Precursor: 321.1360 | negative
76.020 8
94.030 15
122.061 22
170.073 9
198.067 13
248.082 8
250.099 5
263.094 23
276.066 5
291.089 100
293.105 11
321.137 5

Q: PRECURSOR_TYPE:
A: [M-H]-
Q: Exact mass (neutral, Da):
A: 322.1430
Q: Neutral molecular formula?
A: C18H18N4O2
Q: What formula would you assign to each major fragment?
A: 291.089 C16H11N4O2-, 263.094 C15H11N4O-, 122.061 C7H8NO-
Q: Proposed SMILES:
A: CCOc1ccc(C(=O)Nc2cccc(-c3nccn3C)c2)cn1
Q: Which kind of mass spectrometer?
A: Bruker timsTOF Pro 2
Q: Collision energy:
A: 40 eV
Q: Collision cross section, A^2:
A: 185.4
